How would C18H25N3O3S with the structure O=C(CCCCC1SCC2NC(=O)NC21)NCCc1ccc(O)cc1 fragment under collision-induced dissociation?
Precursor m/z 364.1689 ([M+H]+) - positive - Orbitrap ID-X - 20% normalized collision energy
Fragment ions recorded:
364.169 100
227.085 67
121.065 60
138.091 36
226.101 20
244.112 3
